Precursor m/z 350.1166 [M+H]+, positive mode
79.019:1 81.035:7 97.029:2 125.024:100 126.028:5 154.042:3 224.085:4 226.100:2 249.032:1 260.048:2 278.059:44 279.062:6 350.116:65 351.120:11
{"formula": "C18H20ClNO4", "smiles": "CC1(C)COC(c2cccc(Cl)c2)CN1Cc1ccc(C(=O)O)o1", "name": "5-{[2-(3-chlorophenyl)-5,5-dimethylmorpholin-4-yl]methyl}furan-2-carboxylic acid", "instrument": "Bruker timsTOF Pro 2", "collision_energy": "20 eV", "ccs": "184.4"}
